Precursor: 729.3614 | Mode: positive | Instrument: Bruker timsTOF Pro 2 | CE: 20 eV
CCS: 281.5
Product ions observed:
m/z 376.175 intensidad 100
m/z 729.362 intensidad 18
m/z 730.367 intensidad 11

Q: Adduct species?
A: [2M+Na]+
Q: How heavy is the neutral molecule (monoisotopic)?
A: 353.1852
Q: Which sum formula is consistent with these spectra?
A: C19H23N5O2
Q: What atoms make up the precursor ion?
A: C38H46N10NaO4+
Q: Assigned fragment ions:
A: 376.175 C19H23N5NaO2+
